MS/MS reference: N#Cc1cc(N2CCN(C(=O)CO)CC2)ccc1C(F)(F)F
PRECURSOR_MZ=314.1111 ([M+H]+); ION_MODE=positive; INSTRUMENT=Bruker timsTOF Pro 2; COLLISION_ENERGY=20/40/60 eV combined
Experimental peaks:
125.0209 / 53, 128.0712 / 118 <C6H10NO2+>, 152.0316 / 197, 153.0458 / 58, 156.0566 / 61, 193.0578 / 285, 197.0332 / 82 <C9H4F3N2+>, 204.1023 / 190 <C12H14NO2+>
213.0645 / 61 <C10H8F3N2+>, 216.0933 / 136 <C12H11FN3+>, 225.0630 / 62 <C11H8F3N2+>, 236.1003 / 98, 254.0899 / 74 <C12H11F3N3+>, 256.1062 / 348 <C12H13F3N3+>, 271.0688 / 234 <C12H10F3N2O2+>, 314.1118 / 1000 <C14H15F3N3O2+>
